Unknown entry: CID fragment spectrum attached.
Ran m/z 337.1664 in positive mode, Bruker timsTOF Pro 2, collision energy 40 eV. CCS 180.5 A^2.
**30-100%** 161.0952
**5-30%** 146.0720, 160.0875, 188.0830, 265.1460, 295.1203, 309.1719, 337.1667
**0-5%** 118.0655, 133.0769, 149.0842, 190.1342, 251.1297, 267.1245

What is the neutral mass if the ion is [M+H]+? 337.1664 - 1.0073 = 336.1591 Da.
44 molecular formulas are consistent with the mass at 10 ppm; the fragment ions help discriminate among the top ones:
C19H20N4O2 +1.5 ppm, 99%
C14H21ClN8 +4.0 ppm, 81%
C12H17FN10O +6.1 ppm, 93%
C14H18F2N8 -9.3 ppm, 85%
With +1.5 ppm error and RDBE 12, C19H20N4O2 fits the fragments better than the alternatives.
Breaking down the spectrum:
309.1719 C18H21N4O+, loss of carbon monoxide (CO)
295.1203 C16H15N4O2+, loss of C3H6
265.1460 C16H17N4+, loss of C3H4O2
188.0830 C10H10N3O+, loss of C9H11NO
160.0875 C9H10N3+, loss of C10H11NO2
146.0720 C8H8N3+, loss of C11H13NO2
118.0655 C8H8N+, loss of C11H13N3O2
Annotation: Cc1cc(C(=O)N2CC(C)Oc3ccccc32)c2c(C)nn(C)c2n1, C19H20N4O2
Stereochemistry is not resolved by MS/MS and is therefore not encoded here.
